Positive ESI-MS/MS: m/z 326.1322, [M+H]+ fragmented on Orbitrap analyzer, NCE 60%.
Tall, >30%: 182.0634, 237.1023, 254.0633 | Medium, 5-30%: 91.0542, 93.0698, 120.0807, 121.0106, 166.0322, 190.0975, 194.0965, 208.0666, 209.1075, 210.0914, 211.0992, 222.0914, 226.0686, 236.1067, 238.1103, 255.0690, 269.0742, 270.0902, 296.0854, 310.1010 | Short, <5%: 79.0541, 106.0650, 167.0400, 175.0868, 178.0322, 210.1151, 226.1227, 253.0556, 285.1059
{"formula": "C18H19N3OS", "smiles": "CNc1nc(-c2ccccc2)c(-c2ncc(C)c(OC)c2C)s1"}
